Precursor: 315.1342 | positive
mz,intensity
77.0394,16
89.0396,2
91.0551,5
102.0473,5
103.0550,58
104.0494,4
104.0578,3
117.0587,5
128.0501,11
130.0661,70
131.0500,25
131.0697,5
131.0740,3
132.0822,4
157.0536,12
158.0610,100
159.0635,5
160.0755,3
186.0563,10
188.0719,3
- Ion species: [M+H]+
- Monoisotopic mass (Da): 314.1267
- Possible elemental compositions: C17H18N2O4 (+0.8 ppm), C20H17F3 (-4.2 ppm), C10H23FN4O2S2 (+7.2 ppm); 49 CHNOPSFCl formulas within 10 ppm
- Molecular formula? C17H18N2O4
- MS2 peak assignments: 158.0610 C10H8NO+, 157.0536 C10H7NO+, 130.0661 C9H8N+, 128.0501 C9H6N+, 77.0394 C6H5+
- Hydrogen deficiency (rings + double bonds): 10
- Functional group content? carboxylic acid, amide, pyridine, piperidine, furan
- Canonical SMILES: Cc1nc(-c2ccco2)ccc1C(=O)N1CCCC(C(=O)O)C1
- Instrument: Bruker timsTOF Pro 2
- Energy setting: 60 eV
- CCS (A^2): 171.9
